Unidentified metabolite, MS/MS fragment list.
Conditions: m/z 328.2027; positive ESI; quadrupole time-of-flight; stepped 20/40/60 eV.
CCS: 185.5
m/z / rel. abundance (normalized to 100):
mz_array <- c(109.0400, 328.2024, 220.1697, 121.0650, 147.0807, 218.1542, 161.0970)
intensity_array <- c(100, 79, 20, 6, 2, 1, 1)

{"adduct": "[M+H]+", "formula": "C19H25N3O2", "smiles": "COc1ccc(CCC2CCN(C(=O)c3cc(C)n[nH]3)CC2)cc1"}
